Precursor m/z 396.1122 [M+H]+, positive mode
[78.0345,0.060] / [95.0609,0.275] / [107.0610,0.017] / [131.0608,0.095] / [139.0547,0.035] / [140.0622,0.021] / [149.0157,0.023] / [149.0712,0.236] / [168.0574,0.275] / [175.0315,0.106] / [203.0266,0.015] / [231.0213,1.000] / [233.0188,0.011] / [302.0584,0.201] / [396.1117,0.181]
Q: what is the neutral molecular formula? C21H18ClN3O3. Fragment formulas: 302.0584 C16H13ClNO3+; 231.0213 C13H8ClO2+; 175.0315 C11H8Cl+; 149.0712 C8H9N2O+; 139.0547 C11H7+; 131.0608 C8H7N2+; 95.0609 C5H7N2+; 78.0345 C5H4N+. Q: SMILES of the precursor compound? O=C(CCNC(=O)c1ccc(Oc2cccc(Cl)c2)cc1)Nc1ccccn1. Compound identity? 3-{[4-(3-chlorophenoxy)phenyl]formamido}-N-(pyridin-2-yl)propanamide. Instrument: Bruker timsTOF Pro 2. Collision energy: 20/40/60 eV combined. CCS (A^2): 204.6.
